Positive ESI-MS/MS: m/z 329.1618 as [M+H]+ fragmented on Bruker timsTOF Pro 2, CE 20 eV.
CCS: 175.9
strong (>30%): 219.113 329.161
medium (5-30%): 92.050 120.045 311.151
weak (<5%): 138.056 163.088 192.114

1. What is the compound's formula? C17H20N4O3
2. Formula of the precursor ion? C17H21N4O3+
3. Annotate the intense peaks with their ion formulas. 219.113 C12H15N2O2+; 120.045 C7H6NO+; 92.050 C6H6N+
4. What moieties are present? amide; pyridine; morpholine
5. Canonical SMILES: Cc1cccc(C(=O)N2CCOC(C)C2c2nc(C3CC3)no2)n1
